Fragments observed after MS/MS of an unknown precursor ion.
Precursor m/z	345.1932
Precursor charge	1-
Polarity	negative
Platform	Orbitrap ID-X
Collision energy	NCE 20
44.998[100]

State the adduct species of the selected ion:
[M+HCOO]-
Determine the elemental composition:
C17H24N4O
SMILES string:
Cc1ccc2c(c1)nc(CNC(=O)NCC1CCCC1)n2C
